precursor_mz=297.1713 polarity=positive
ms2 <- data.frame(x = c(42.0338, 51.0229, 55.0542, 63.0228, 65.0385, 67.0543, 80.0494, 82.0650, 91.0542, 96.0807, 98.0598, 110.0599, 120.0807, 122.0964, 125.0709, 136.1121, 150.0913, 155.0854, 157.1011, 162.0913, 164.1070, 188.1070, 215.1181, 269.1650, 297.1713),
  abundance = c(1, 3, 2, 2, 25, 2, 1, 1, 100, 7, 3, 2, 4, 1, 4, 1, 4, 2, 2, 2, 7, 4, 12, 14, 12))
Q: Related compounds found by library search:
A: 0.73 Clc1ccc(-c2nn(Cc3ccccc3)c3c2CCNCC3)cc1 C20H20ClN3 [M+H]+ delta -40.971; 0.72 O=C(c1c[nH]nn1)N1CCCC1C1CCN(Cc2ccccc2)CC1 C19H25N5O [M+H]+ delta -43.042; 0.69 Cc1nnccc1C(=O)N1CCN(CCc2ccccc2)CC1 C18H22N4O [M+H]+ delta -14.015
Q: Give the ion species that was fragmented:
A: [M+H-H2O]+
Q: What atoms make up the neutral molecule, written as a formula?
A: C17H22N4O2
Q: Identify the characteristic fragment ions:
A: 91.0542 = benzyl/tropylium
Q: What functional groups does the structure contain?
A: lactam, alcohol, benzene ring
Q: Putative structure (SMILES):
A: CC(C)(O)c1cn(CC2CC(=O)N(Cc3ccccc3)C2)nn1
Q: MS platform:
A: Orbitrap ID-X, MSn scans merged into one pseudo-MS2
Q: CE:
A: merged NCE 20/30/40/60
